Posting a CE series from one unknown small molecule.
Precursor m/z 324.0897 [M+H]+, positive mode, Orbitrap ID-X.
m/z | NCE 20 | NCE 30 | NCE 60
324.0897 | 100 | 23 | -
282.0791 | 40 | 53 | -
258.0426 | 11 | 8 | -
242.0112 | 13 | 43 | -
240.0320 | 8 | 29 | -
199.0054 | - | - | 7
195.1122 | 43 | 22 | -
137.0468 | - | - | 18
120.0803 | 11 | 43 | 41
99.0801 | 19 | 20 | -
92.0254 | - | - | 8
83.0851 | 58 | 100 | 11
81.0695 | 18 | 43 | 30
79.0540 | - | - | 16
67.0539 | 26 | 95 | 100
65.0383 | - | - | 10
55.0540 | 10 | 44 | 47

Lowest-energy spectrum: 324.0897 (C15H18NO5S+) on top. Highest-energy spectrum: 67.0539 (C5H7+) on top.
fragments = 282.0791 C13H16NO4S+; 258.0426 C10H12NO5S+; 242.0112 C9H8NO5S+; 240.0320 C10H10NO4S+; 137.0468 C7H7NO2+; 83.0851 C6H11+; 81.0695 C6H9+; 79.0540 C6H7+
formula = C15H17NO5S
smiles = CS(=O)(=O)c1cc(NC(=O)CC2C=CCC2)cc(C(=O)O)c1
